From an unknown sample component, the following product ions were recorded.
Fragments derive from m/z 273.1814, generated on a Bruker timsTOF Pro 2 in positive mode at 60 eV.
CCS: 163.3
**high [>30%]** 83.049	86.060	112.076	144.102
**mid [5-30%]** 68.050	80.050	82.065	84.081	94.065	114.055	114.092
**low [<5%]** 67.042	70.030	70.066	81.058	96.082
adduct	[M+H]+
formula	C13H24N2O4
name	3-[(2S,4R)-2-(hydroxymethyl)-4-methoxypyrrolidin-1-yl]-1-(morpholin-4-yl)propan-1-one
smiles	COC1CC(CO)N(CCC(=O)N2CCOCC2)C1
